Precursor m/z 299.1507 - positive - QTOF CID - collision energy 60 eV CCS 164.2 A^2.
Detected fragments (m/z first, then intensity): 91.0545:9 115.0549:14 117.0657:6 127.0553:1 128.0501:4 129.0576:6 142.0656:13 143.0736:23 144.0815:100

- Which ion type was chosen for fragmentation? [M+H]+
- Molecular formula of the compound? C16H18N4O2
- Exam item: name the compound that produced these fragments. 3-(7-methyl-1H-indol-3-yl)-N-[1-(1,2,4-oxadiazol-3-yl)ethyl]propanamide
- Which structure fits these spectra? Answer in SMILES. Cc1cccc2c(CCC(=O)NC(C)c3ncon3)c[nH]c12
